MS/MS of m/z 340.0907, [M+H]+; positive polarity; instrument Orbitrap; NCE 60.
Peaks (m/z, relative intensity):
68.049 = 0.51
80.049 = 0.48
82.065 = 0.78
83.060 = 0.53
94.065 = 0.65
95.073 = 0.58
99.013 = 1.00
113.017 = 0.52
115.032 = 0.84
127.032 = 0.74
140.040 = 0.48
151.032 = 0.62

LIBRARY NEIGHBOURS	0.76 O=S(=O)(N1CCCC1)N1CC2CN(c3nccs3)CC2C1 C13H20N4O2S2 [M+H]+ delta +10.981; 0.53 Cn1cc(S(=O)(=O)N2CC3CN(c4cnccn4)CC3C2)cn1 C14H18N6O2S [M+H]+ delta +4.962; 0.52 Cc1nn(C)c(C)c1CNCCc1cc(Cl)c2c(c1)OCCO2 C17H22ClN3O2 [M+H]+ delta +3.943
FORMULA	C13H17N5O2S2
FRAGMENTS	127.032 C5H7N2S+; 115.032 C4H7N2S+; 99.013 C4H5NS+; 94.065 C6H8N+; 82.065 C5H8N+
GROUPS	sulfonamide, pyrrolidine, imidazole, thiazole
SMILES	Cn1ccnc1S(=O)(=O)N1CC2CN(c3nccs3)CC2C1
